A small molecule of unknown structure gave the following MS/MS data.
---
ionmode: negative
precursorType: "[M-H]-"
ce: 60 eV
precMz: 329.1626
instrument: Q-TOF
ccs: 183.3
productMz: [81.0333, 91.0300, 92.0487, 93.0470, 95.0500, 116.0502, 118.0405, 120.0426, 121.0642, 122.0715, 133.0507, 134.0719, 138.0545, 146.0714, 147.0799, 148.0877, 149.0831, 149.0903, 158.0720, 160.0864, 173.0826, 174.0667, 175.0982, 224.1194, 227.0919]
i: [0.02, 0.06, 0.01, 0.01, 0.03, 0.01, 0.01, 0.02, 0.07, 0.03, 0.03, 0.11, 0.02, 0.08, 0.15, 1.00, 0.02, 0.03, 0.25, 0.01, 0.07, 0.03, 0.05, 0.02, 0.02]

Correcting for [M-H]-, the parent compound comes out at 329.1626 + 1.0073 = 330.1699 Da.
Q: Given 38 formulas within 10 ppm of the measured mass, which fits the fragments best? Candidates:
C10H22N10OS 0.0 ppm, 99%
C17H22N4O3 +2.1 ppm, 98%
C11H23N8O2P +5.2 ppm, 100%
C10H19FN10O2 +6.7 ppm, 100%
The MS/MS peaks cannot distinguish C17H22N4O3 from C11H23N8O2P. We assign C17H22N4O3 (+2.1 ppm error, RDBE 9).
Which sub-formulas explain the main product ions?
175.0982 C9H11N4-, loss of C8H10O3
173.0826 C9H9N4-, loss of C8H12O3
158.0720 C9H8N3-, loss of C8H13NO3
148.0877 C8H10N3-, loss of C9H11NO3
146.0714 C8H8N3-, loss of C9H13NO3
134.0719 C7H8N3-, loss of C10H13NO3
91.0300 C5H3N2-, loss of C12H18N2O3
Annotation: CCc1occc1C(=O)N1CC(OC)CC1c1nc(C2CC2)n[nH]1, C17H22N4O3
